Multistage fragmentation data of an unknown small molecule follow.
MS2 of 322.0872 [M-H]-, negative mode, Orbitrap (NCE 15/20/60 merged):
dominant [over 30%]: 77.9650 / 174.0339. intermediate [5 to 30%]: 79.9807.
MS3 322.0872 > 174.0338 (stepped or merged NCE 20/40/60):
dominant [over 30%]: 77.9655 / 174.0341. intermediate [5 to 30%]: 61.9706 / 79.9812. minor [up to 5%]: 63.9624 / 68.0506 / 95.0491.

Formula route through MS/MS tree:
C14H16N3O4S- -(C9H8O2)-> C5H8N3O2S-
Which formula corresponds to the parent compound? C14H17N3O4S
Q: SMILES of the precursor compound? Cc1cnn(C)c1S(=O)(=O)NCC(C(=O)O)c1ccccc1
